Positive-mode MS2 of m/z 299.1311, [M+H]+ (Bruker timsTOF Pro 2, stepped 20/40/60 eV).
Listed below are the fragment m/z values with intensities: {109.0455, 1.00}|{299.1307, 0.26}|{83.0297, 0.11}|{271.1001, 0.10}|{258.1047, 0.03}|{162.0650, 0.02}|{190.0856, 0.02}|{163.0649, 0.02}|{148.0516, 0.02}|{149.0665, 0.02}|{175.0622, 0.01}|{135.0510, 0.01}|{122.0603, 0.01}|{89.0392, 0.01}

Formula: C16H15FN4O
Groups: benzene ring, pyrimidine, aryl fluoride
Smiles: Cc1noc2ncnc(N(Cc3ccccc3F)C3CC3)c12
Name: N-cyclopropyl-N-[(2-fluorophenyl)methyl]-3-methyl-[1,2]oxazolo[5,4-d]pyrimidin-4-amine
